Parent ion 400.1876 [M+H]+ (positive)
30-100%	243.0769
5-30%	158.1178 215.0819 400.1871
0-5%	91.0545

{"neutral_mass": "399.1794", "formula": "C21H25N3O5", "fragments": "243.0769 C13H11N2O3+, 215.0819 C12H11N2O2+, 158.1178 C8H16NO2+, 91.0545 C7H7+", "smiles": "C1CC(CCC(=O)O)CN(C(=O)Cn2c(=O)ccn(Cc3ccccc3)c2=O)C1", "instrument": "Bruker timsTOF Pro 2", "collision_energy": "20 eV", "ccs": "194.8"}
